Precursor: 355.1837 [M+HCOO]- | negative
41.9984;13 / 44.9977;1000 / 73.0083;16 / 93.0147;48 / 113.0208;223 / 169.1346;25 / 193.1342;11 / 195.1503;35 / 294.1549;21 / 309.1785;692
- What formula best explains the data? C17H24F2N2O
- Elucidated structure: CC(NC(=O)C(N)CC1CCCCC1)c1ccc(F)c(F)c1
- Instrument: Orbitrap ID-X, MSn scans merged into one pseudo-MS2
- CE: stepped or merged NCE 15/20/40/60
